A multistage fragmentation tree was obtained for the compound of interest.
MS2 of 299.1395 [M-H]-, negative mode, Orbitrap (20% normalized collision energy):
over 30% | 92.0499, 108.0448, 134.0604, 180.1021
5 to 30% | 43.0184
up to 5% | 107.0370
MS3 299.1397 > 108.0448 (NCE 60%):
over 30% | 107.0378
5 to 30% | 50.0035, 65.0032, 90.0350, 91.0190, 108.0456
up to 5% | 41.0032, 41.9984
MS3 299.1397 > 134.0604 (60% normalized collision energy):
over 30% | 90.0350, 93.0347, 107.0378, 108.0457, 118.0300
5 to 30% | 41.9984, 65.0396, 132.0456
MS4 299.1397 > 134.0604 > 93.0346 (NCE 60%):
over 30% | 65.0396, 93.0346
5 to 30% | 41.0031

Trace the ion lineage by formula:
C17H19N2O3- -(C11H13NO2)-> C6H6NO-
C17H19N2O3- -(C9H11NO2)-> C8H8NO- -(C2H3N)-> C6H5O-
formula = C17H20N2O3
smiles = c1(NC(=O)Nc2ccccc2)ccccc1OCCOCC
